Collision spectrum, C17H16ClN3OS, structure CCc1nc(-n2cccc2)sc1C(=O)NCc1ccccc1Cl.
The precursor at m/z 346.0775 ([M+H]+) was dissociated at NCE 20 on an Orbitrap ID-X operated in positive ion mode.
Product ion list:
125.0152=101;179.0639=50;205.0431=133;346.0775=999
